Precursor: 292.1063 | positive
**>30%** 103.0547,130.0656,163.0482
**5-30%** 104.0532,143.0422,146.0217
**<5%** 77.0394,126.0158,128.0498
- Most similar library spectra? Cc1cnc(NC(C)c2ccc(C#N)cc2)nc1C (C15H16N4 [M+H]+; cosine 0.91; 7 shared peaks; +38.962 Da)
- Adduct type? [M+H]+
- Molecular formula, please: C15H12F3N3
- Any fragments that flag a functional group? 77.0394 = phenyl
- Inferred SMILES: CC(Nc1ccc(C(F)(F)F)cn1)c1ccc(C#N)cc1
- Name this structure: 4-(1-{[5-(trifluoromethyl)pyridin-2-yl]amino}ethyl)benzonitrile
- Instrument: Bruker timsTOF Pro 2
- Collision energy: 40 eV
- CCS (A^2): 167.3
